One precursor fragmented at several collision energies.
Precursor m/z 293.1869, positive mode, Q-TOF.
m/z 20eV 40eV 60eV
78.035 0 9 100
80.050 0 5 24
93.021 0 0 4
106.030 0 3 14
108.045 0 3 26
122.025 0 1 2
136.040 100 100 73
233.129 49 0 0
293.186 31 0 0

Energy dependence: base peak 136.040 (C7H6NO2+) at low CE -> 78.035 (C5H4N+) at high CE.
ADDUCT: [M+H]+
FORMULA: C16H24N2O3
SMILES: CCCOC1CCCN(C(=O)c2cccnc2OC)CC1
NAME: 1-(2-methoxypyridine-3-carbonyl)-4-propoxyazepane
